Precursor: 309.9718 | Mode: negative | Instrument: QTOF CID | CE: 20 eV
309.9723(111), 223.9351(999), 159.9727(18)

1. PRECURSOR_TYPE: [M-H]-
2. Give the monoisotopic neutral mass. 310.9786
3. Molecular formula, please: C10H11Cl2NO4S
4. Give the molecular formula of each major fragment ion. 223.9351 C6H4Cl2NO2S-
5. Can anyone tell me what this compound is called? (3R)-3-(2,3-dichlorobenzenesulfonamido)butanoic acid
6. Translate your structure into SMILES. CC(CC(=O)O)NS(=O)(=O)c1cccc(Cl)c1Cl
